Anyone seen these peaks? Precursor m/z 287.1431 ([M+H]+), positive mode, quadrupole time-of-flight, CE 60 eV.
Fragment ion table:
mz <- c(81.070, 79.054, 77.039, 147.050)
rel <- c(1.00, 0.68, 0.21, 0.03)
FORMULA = C13H22N2O3S
SMILES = O=C(NCC1CCS(=O)(=O)CC1)NC(C#C)C(C)C
